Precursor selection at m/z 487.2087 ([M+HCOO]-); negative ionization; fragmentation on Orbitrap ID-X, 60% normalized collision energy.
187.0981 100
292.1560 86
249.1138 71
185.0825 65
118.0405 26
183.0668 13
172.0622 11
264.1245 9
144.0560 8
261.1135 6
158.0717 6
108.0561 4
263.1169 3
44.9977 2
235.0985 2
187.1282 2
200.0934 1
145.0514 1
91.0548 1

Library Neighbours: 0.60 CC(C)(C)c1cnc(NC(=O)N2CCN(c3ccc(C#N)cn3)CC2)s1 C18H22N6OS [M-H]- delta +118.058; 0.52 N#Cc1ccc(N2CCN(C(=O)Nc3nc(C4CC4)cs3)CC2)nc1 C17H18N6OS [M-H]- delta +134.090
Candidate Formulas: C25H28F6 (+2.2 ppm), C25H26N6O2 (-2.8 ppm), C17H28ClFN10O (-3.4 ppm); 68 CHNOPSFCl formulas within 5 ppm
Formula: C25H26N6O2
Groups: methoxy, urea, benzene ring, pyridine, pyrrolidine
Smiles: COc1ccc(NC(=O)N2CCC3(C2)Nc2cccnc2N=C3NCc2ccccc2)cc1
